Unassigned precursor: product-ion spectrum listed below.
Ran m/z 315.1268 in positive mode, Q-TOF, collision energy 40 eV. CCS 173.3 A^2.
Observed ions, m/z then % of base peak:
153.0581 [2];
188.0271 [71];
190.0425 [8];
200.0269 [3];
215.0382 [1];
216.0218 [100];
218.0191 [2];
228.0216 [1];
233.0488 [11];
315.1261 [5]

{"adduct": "[M+H]+", "formula": "C18H19ClN2O", "groups": "amide; benzene ring; pyridine; piperidine; aryl chloride", "smiles": "CC1CCCCN1C(=O)c1cc(-c2ccccn2)ccc1Cl"}
